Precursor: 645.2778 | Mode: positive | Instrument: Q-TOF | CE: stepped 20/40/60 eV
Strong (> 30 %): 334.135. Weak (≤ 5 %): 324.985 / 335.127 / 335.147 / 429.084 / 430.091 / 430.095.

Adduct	[2M+Na]+
Formula	C15H19F2N3O2
